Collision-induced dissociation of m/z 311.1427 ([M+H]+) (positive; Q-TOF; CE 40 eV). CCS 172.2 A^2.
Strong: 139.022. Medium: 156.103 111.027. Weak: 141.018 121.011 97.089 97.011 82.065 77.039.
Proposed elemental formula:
C15H22N2O3S
Which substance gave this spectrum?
2-{ethyl[3-(3-ethylthiophene-2-amido)cyclobutyl]amino}acetic acid
Compound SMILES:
CCc1ccsc1C(=O)NC1CC(N(CC)CC(=O)O)C1
